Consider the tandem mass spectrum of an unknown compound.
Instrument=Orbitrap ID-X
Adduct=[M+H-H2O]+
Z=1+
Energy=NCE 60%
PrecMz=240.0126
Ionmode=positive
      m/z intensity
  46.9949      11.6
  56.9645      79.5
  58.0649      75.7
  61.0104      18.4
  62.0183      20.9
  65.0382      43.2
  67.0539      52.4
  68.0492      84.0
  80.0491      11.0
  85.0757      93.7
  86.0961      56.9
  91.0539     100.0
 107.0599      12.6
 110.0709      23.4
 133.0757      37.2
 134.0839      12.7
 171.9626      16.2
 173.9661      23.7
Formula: C9H12BrN3O
Smiles: OC1(CNc2ncncc2Br)CCC1
Name: 1-{[(5-bromopyrimidin-4-yl)amino]methyl}cyclobutan-1-ol
